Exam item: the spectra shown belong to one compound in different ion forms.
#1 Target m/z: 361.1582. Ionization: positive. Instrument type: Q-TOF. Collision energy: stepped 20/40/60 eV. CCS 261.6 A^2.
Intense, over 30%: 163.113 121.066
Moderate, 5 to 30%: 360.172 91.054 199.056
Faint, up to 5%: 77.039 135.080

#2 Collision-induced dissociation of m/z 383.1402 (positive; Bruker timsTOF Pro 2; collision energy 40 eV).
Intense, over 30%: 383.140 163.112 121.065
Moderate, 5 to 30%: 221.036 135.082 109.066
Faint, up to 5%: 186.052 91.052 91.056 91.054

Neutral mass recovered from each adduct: 360.1509 from 361.1582 as [M+H]+, 360.1510 from 383.1402 as [M+Na]+.
1. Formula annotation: C19H24N2O3S
2. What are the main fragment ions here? from the [M+Na]+ precursor, 163.112 C11H15O+; 121.065 C8H9O+; 109.066 C7H9O+
3. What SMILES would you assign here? COc1ccc(C(NC(=O)CCNC(=O)c2ccsc2)C(C)C)cc1
4. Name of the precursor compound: N-[1-(4-methoxyphenyl)-2-methylpropyl]-3-[(thiophen-3-yl)formamido]propanamide
